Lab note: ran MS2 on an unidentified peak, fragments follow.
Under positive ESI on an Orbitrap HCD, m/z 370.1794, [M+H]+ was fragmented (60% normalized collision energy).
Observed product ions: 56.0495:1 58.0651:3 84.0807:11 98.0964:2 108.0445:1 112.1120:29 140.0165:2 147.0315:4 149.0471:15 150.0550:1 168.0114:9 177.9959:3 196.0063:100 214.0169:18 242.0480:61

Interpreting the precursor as [M+H]+ gives M = 370.1794 - 1.0073, i.e. 369.1721 Da.
Candidates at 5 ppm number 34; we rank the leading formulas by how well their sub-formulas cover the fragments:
C17H27N3O4S -0.3 ppm, 100%
C15H29F2N3OS2 +0.3 ppm, 86%
C15H21F2N7O2 -1.0 ppm, 60%
C10H21F6N7O +2.6 ppm, 57%
No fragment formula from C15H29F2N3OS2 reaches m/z 149.0471, yet C17H27N3O4S explains it as C8H7NO2+.
C17H27N3O4S was retained as the molecular formula: -0.3 ppm, RDBE 6, best fragment agreement.
Annotated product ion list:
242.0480 C10H12NO4S+, loss of C7H16N2
214.0169 C8H8NO4S+, loss of C9H20N2
196.0063 C8H6NO3S+, loss of C9H22N2O
149.0471 C8H7NO2+, loss of C9H21N2O2S
112.1120 C7H14N+, loss of C10H14N2O4S
Substructure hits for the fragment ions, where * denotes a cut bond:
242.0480 *C(=O)c1cc(S(=O)(=O)CC)c(N)cc1OC
214.0169 *C(=O)c1cc(S(*)(=O)=O)c(N)cc1OC
149.0471 *C(=O)c1cc(*)c(N)cc1OC
112.1120 *CC1CCCN1CC
Answer: amisulpride; C17H27N3O4S; CCN1CCCC1CNC(=O)c1cc(S(=O)(=O)CC)c(N)cc1OC
